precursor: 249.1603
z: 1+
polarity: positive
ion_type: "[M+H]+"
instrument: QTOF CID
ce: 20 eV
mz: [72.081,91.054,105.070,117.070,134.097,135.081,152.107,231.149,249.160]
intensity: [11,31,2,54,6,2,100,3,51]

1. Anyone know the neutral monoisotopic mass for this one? 248.1525
2. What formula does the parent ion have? C14H21N2O2+
3. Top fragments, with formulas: 152.107 C9H14NO+, 117.070 C9H9+, 91.054 C7H7+
4. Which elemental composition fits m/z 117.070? C9H9+
5. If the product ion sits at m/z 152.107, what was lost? C5H7NO
6. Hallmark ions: 91.054 = benzyl/tropylium
7. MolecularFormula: C14H20N2O2
8. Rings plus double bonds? 6
9. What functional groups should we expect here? alcohol, urea, benzene ring
10. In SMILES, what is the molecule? C=C(C)CNC(=O)NC(CO)Cc1ccccc1
11. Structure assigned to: 1-[(2S)-1-hydroxy-3-phenylpropan-2-yl]-3-(2-methylprop-2-en-1-yl)urea
